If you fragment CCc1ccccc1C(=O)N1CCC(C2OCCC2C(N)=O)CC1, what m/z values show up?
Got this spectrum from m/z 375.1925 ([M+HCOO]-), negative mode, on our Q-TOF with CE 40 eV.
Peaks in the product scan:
80.048 14; 148.075 100 [C9H10NO-]; 192.134 14
Collision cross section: 195.1
